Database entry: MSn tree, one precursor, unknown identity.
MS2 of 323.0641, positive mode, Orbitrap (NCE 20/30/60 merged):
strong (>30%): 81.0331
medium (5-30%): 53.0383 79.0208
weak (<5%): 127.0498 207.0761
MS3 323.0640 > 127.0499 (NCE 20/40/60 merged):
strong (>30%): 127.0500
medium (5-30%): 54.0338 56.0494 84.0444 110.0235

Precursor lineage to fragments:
C10H16N2O8P+ -(C5H9O6P)-> C5H7N2O2+
Q: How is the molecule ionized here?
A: [M+H]+
Q: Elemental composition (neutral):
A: C10H15N2O8P
Q: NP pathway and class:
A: Carbohydrates > Nucleosides > Pyrimidine nucleos(t)ides
Q: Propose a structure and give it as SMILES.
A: Cc1cn(C2CC(O)C(COP(=O)(O)O)O2)c(=O)[nH]c1=O
Q: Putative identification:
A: 5'-Thymidylic acid
